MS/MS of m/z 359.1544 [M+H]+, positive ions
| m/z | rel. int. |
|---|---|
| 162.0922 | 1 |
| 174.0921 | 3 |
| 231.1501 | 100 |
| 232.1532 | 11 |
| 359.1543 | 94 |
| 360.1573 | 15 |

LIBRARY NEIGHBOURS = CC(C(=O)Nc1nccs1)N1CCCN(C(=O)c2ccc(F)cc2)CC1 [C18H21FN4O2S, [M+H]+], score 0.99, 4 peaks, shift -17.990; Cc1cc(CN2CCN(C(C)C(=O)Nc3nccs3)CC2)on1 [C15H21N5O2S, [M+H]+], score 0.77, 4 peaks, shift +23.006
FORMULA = C18H22N4O2S
FRAGMENTS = 231.1501 C14H19N2O+
GROUPS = amide, tertiary amine, benzene ring, thiazole
SMILES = CC(C(=O)Nc1nccs1)N1CCCN(C(=O)c2ccccc2)CC1
INSTRUMENT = Bruker timsTOF Pro 2
COLLISION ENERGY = 20 eV
CCS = 179.7
